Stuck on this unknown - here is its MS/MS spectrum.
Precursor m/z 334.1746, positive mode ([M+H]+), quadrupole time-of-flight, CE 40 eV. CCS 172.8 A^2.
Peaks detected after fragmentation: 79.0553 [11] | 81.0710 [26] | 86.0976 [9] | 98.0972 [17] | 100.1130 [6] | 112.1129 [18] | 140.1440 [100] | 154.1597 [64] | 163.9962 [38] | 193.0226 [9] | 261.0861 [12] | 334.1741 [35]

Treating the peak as [M+H]+ leaves a neutral of 334.1746 - 1.0073 = 333.1673 Da.
formula_candidates=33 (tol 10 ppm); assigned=C15H22F3N3O2; error=+2.7 ppm; rdbe=5
Fragment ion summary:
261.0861 C11H12F3N2O2+, loss of C4H11N
163.9962 C5HF3NO2+, loss of C10H22N2
154.1597 C10H20N+, loss of C5H3F3N2O2
140.1440 C9H18N+, loss of C6H5F3N2O2
112.1129 C7H14N+, loss of C8H9F3N2O2
98.0972 C6H12N+, loss of C9H11F3N2O2
81.0710 C6H9+, loss of C9H14F3N3O2
Likely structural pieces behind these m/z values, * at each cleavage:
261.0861 *CCCCC(*)CNC(=O)c1ncoc1C(F)(F)F
163.9962 *C(=O)c1ncoc1C(F)(F)F
154.1597 *CC1CCCCN1CCCC
140.1440 *C1CCCCN1CCCC
Spectrum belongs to N-[(1-butylpiperidin-2-yl)methyl]-5-(trifluoromethyl)-1,3-oxazole-4-carboxamide (C15H22F3N3O2); structure given as CCCCN1CCCCC1CNC(=O)c1ncoc1C(F)(F)F.
